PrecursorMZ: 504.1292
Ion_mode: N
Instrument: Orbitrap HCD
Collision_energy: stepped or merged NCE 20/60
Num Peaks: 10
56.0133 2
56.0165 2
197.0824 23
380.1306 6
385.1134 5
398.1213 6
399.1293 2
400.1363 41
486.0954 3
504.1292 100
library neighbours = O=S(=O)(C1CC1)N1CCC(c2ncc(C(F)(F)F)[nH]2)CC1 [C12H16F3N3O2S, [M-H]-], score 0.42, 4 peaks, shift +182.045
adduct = [M-H]-
neutral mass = 505.1384
formula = C26H21F2N5O2S
fragments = 400.1363 C23H16F2N5-; 380.1306 C23H15FN5-
class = Organoheterocyclic compounds > Benzimidazoles > Phenylbenzimidazoles
groups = aniline nitrogen, sulfonamide, benzene ring, imidazole, pyrazole, aryl fluoride
smiles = Cn1cc(-c2ccc3c(c2)ncn3-c2cc(NS(=O)(=O)C3CC3)cc(-c3ccc(F)cc3F)c2)cn1
